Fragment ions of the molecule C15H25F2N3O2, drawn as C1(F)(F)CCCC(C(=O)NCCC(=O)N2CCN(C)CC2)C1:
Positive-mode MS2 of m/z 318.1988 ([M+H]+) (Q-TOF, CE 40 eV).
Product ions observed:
>30%: 99.0610 [C6H8F+] / 101.1080 [C5H13N2+] / 119.0672 [C6H9F2+] / 147.0623 [C7H9F2O+] / 155.1185 [C8H15N2O+]
5-30%: 112.0763 [C6H10NO+] / 156.0827 / 176.0889 [C8H12F2NO+]
